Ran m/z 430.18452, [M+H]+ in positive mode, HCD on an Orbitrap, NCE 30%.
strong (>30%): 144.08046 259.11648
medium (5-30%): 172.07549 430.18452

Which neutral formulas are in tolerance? C17H36NO5PS2 (0.0 ppm), C22H22F3N5O (-0.9 ppm), C14H29FN5O7P (-3.8 ppm), C16H27ClF3N5O3 (+4.2 ppm); 65 CHNOPSFCl formulas within 5 ppm
Which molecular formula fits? C22H22F3N5O
Which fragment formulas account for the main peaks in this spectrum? 259.11648 C11H14F3N4+; 172.07549 C11H10NO+; 144.08046 C10H10N+
What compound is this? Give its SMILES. Cn1cc(CC(=O)N2CC3CN(c4nccc(C(F)(F)F)n4)CC3C2)c2ccccc21
